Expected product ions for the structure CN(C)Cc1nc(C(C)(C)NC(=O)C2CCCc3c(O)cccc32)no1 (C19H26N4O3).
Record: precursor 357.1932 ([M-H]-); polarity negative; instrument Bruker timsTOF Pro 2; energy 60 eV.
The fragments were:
strong (>30%): 119.050 [C8H7O-] 126.067 [C5H8N3O-] 147.081 [C10H11O-]
medium (5-30%): 68.002 [C2N2O-] 110.036 [C4H4N3O-] 123.056 [C6H7N2O-] 145.066 [C10H9O-]
weak (<5%): 82.018 [C3H2N2O-] 122.048 [C6H6N2O-] 124.051 [C5H6N3O-] 139.075 143.050 [C10H7O-]
CCS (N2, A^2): 183.8
